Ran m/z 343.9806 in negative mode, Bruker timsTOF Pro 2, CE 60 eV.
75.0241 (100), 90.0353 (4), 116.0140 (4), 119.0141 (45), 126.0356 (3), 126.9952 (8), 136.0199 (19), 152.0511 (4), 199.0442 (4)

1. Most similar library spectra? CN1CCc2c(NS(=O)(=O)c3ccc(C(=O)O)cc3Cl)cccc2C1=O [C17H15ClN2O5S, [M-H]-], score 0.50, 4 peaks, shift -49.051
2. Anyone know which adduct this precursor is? [M-H]-
3. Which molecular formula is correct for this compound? C13H9ClFNO5S
4. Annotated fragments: 126.9952 C6H4ClO-; 119.0141 C7H3O2-; 90.0353 C6H4N-; 75.0241 C6H3-
5. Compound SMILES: O=C(O)c1ccc(S(=O)(=O)Nc2c(O)cccc2F)c(Cl)c1
